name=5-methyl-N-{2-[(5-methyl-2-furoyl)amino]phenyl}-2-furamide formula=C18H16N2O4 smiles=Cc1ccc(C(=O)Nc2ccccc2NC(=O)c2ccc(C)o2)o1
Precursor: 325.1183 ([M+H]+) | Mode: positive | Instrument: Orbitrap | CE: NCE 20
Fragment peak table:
| m/z | rel. int. | ion |
|---|---|---|
| 109.0281 | 100 | C6H5O2+ |
| 199.0866 | 57 | C12H11N2O+ |
| 243.0768 | 21 | C13H11N2O3+ |
| 307.1083 | 4 | C18H15N2O3+ |
| 325.1196 | 3 | C18H17N2O4+ |
